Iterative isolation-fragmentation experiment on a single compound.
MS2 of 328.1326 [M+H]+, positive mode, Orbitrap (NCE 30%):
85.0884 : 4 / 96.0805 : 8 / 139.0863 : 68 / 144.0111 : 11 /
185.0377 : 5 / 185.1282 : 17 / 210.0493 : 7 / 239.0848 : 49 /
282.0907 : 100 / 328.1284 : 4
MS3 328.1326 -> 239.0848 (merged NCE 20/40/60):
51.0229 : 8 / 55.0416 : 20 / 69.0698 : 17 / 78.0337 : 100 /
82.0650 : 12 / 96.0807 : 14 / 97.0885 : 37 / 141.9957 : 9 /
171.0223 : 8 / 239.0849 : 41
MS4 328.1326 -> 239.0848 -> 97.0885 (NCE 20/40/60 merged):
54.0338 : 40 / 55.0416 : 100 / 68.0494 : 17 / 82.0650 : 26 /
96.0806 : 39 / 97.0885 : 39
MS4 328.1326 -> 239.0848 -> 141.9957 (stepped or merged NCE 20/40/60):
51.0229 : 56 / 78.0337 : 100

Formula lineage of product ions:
C14H22N3O4S+ -(C3H7NO2)-> C11H15N2O2S+ -(C5H4NO2S)-> C6H11N+
C14H22N3O4S+ -(C3H7NO2)-> C11H15N2O2S+ -(C6H11N)-> C5H4NO2S+
1. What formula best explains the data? C14H21N3O4S
2. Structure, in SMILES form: CCOC(=O)NCC1CCN(S(=O)(=O)c2cccnc2)CC1
